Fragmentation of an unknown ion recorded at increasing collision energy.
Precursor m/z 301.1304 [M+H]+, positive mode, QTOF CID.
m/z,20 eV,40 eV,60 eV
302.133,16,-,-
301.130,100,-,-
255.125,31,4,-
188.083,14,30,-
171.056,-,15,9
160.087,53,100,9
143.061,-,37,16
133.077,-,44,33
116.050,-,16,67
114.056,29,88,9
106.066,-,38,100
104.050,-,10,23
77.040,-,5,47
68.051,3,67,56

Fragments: 255.125 C14H15N4O+; 188.083 C10H10N3O+; 171.056 C10H7N2O+; 160.087 C9H10N3+; 143.061 C9H7N2+; 114.056 C5H8NO2+; 77.040 C6H5+; 68.051 C4H6N+
Formula: C15H16N4O3
Smiles: O=C(O)C1CCC(C(=O)Nc2cnn(-c3ccccc3)c2)N1
